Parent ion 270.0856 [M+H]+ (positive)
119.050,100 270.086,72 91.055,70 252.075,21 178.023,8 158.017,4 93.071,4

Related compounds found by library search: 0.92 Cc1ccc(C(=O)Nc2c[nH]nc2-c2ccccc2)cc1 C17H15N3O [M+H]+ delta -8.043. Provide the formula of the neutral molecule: C12H10F3N3O. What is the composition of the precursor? C12H11F3N3O+. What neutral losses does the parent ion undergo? H2O (water) to 252.075. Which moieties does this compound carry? amide, benzene ring, pyrazole, trifluoromethyl. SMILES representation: Cc1ccc(C(=O)Nc2cc(C(F)(F)F)n[nH]2)cc1. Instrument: Bruker timsTOF Pro 2. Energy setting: stepped 20/40/60 eV. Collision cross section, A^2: 155.8.
